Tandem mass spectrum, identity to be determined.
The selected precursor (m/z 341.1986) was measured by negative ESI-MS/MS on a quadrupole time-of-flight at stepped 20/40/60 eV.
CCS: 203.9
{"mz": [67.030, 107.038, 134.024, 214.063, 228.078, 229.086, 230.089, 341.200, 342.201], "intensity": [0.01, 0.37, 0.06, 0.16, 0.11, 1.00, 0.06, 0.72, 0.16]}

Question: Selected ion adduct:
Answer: [M-H]-
Question: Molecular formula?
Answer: C19H26N4O2
Question: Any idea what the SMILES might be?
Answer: CCn1cc(C(=O)Nc2ccc(OCCN3CCC(C)C3)cc2)cn1
Question: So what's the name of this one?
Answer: 1-ethyl-N-{4-[2-(3-methylpyrrolidin-1-yl)ethoxy]phenyl}-1H-pyrazole-4-carboxamide
